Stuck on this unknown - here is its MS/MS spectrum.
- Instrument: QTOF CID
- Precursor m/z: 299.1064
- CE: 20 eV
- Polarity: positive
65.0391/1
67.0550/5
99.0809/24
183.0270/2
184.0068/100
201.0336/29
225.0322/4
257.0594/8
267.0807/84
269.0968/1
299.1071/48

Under [M+H]+, neutral M equals 299.1064 - 1.0073 = 298.0991 Da.
Accurate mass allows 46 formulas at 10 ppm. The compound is C13H18N2O4S (+1.3 ppm, 6 rings plus double bonds).
Identify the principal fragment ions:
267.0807 C12H15N2O3S+, loss of methanol (CH4O)
257.0594 C10H13N2O4S+, loss of C3H6
201.0336 C7H9N2O3S+, loss of C6H10O
184.0068 C7H6NO3S+, loss of C6H13NO
99.0809 C6H11O+, loss of C7H8N2O3S
Putative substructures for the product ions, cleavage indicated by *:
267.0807 *CC(NC(=O)c1ccc(S(N)(=O)=O)cc1)C1CC1
257.0594 *C(COC)NC(=O)c1ccc(S(N)(=O)=O)cc1
201.0336 *NC(=O)c1ccc(S(N)(=O)=O)cc1
184.0068 *C(=O)c1ccc(S(N)(=O)=O)cc1
Confirmed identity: N-(1-cyclopropyl-2-methoxyethyl)-4-sulfamoylbenzamide, C13H18N2O4S, O=C(NC(COC)C1CC1)c1ccc(S(N)(=O)=O)cc1
Caveat: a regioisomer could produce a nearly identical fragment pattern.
